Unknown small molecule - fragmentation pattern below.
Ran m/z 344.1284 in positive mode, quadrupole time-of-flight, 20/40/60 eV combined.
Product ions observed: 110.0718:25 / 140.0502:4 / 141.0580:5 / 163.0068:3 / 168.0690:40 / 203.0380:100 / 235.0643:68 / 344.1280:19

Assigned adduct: [M+H]+. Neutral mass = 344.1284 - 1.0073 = 343.1211 Da.
Elemental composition C17H18ClN5O (+3.3 ppm, RDBE 11), picked from 68 formulas within 10 ppm.
The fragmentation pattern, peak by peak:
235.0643 C12H12ClN2O+, loss of C5H7N3
203.0380 C11H8ClN2+, loss of C6H11N3O
168.0690 C11H8N2+, loss of C6H11ClN3O
163.0068 C8H4ClN2+, loss of C9H15N3O
110.0718 C5H8N3+, loss of C12H11ClN2O
Substructures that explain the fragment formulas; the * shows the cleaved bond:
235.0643 *C1CC(OC)CN1c1ccc(C#N)c(Cl)c1
203.0380 *C1CC(*)N(c2ccc(C#N)c(Cl)c2)C1
163.0068 *CN(*)c1ccc(C#N)c(Cl)c1
110.0718 *c1nnc2n1CCC2
Answer: C17H18ClN5O, c1(N2CC(OC)CC2c2nnc3n2CCC3)ccc(C#N)c(Cl)c1
Note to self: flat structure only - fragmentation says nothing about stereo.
